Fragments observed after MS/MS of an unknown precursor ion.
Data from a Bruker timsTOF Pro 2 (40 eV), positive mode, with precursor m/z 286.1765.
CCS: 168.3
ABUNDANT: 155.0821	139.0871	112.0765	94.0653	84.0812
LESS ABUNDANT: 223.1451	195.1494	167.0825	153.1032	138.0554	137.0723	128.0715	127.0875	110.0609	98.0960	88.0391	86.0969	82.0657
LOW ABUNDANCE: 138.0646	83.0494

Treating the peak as [M+H]+ leaves a neutral of 286.1765 - 1.0073 = 285.1692 Da.
Formula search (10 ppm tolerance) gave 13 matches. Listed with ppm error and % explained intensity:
C13H23N3O4 +1.3 ppm, 100%
C14H19N7 -3.4 ppm, 45%
C11H20FN7O -7.4 ppm, 97%
C13H24ClN5 -9.8 ppm, 50%
C11H20FN7O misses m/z 128.0715; C13H23N3O4 gets it as C6H10NO2+.
Most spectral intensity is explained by C13H23N3O4; it sits at +1.3 ppm with RDBE 4.
Product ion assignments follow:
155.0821 C7H11N2O2+, loss of C6H13NO2
139.0871 C7H11N2O+, loss of C6H13NO3
138.0554 C7H8NO2+, loss of C6H16N2O2
127.0875 C6H11N2O+, loss of C7H13NO3
112.0765 C6H10NO+, loss of C7H14N2O3
94.0653 C6H8N+, loss of C7H16N2O4
84.0812 C5H10N+, loss of C8H14N2O4; tetrahydropyridinium (piperidine type)
Spectrum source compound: CC(C)CC(NC(=O)C1CCCN(C(N)=O)C1)C(=O)O, C13H23N3O4.
